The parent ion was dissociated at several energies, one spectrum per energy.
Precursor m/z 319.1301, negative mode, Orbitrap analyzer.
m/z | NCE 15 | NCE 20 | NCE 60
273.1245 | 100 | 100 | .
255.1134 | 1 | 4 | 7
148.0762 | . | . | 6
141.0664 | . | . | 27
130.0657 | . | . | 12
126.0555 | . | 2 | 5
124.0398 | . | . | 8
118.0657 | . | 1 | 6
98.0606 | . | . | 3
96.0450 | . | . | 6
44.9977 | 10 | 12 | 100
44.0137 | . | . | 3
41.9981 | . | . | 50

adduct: [M+HCOO]-
fragments: 273.1245 C15H17N2O3-, 141.0664 C6H9N2O2-, 130.0657 C9H8N-, 41.9981 CNO-
formula: C15H18N2O3
smiles: O=C1CC(C(=O)NC2c3ccccc3CC2O)CCN1
